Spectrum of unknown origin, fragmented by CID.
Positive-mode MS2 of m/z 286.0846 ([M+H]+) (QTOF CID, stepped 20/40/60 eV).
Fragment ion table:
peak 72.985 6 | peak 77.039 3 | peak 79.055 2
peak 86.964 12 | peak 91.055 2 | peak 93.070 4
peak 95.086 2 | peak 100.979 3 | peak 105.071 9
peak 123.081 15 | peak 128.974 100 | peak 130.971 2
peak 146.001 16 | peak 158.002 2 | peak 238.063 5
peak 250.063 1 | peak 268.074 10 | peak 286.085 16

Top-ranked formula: C13H16ClNO4. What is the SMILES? O=C(NC1CC(O)C12CCOCC2)c1ccoc1Cl.
